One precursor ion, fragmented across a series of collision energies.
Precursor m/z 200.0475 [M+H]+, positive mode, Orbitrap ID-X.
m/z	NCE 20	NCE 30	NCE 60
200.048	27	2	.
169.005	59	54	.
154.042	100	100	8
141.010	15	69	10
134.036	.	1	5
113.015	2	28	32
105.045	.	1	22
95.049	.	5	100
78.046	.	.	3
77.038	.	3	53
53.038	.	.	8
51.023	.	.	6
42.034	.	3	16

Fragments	169.005 C8H6ClO2+, 154.042 C8H9ClN+, 141.010 C7H6ClO+, 113.015 C6H6Cl+, 77.038 C6H5+, 42.034 C2H4N+
Formula	C9H10ClNO2
Class	Organic acids and derivatives / Carboxylic acids and derivatives
Smiles	CNC(C(=O)O)c1ccccc1Cl
